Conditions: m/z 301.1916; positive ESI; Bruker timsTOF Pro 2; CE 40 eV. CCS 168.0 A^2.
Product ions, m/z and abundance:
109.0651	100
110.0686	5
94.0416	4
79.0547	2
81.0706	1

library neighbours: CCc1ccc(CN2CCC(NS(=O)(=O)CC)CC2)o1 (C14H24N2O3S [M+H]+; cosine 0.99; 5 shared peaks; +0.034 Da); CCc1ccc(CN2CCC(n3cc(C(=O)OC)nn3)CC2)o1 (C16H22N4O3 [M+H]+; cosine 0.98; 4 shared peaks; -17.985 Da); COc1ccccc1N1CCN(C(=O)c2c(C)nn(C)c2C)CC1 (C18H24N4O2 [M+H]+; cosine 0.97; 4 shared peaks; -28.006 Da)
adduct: [M+H]+
neutral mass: 300.1838
formula: C18H24N2O2
fragments: 109.0651 C7H9O+, 94.0416 C6H6O+
groups: alcohol; aniline nitrogen; benzene ring; piperidine; furan
smiles: C1CN(c2ccccc2NCc2ccc(CC)o2)CCC1O
